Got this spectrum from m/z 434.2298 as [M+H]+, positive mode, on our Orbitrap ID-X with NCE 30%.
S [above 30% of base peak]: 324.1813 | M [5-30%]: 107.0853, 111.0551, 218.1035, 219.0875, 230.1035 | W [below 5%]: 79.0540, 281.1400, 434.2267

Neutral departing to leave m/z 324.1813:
C5H6N2O
What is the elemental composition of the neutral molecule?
C23H27N7O2
Which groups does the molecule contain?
amide; pyrrolidine; pyrazole; pyrimidine
2D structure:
Cc1cnc(OCC23CCCC2CN(C(=O)c2ccc(-n4nc(C)cc4C)nn2)C3)nc1
